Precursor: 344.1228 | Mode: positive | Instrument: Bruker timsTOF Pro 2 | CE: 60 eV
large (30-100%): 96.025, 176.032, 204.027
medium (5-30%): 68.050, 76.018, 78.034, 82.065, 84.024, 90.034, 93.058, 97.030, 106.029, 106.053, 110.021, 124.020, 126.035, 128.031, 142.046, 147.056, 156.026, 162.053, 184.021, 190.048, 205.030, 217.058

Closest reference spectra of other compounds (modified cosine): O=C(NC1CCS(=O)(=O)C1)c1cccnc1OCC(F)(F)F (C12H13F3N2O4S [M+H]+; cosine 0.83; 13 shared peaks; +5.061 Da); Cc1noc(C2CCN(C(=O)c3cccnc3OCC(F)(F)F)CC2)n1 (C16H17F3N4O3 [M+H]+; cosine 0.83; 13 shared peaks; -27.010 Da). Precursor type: [M+H]+. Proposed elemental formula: C15H16F3N3O3. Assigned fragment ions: 204.027 C8H5F3NO2+; 176.032 C7H5F3NO+; 68.050 C4H6N+. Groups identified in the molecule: amide; pyridine; trifluoromethyl. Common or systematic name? N-[(3,5-dimethyl-1,2-oxazol-4-yl)methyl]-N-methyl-2-(2,2,2-trifluoroethoxy)pyridine-3-carboxamide. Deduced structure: Cc1noc(C)c1CN(C)C(=O)c1cccnc1OCC(F)(F)F.
